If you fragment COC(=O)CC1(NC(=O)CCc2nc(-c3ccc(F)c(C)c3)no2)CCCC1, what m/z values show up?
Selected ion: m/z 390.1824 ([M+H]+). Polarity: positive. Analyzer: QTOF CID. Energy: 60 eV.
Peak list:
72.0449,200
77.0387,59
79.0546,365
81.0701,965
82.0290,94
83.0296,51
84.0809,109
99.0809,101
100.0397,535
109.0454,392
109.0654,541
124.0563,72
136.0559,44
151.0671,1000
160.0567,87
162.0718,473
163.0681,69
177.0835,65
188.0516,85
205.0778,136
